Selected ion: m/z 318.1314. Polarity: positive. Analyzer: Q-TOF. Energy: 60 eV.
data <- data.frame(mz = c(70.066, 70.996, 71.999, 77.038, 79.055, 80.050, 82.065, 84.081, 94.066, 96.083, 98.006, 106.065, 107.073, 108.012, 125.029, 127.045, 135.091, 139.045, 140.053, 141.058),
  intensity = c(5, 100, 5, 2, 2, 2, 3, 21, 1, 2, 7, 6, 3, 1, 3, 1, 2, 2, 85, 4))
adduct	[M+H]+
formula	C13H23N3O2S2
smiles	CC(C)c1nc(CNC2CCN(S(C)(=O)=O)CC2)cs1
